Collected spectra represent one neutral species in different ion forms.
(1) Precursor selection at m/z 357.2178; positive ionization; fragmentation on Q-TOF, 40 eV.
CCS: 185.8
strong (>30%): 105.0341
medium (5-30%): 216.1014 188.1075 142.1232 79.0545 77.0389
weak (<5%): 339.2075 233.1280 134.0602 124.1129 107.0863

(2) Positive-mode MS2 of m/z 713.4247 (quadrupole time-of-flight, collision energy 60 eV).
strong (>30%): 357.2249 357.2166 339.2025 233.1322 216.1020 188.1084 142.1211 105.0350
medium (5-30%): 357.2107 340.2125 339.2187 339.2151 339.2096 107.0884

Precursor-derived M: 356.2105 from 357.2178 as [M+H]+, 356.2087 from 713.4247 as [2M+H]+.
1. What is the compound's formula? C21H28N2O3
2. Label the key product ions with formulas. from the [2M+H]+ precursor, 107.0884 C8H11+, 105.0350 C7H5O+
3. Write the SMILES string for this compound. c1ccccc1C(=O)N1CCC(C(=O)N2CCC(O)C23CCCC3)CC1
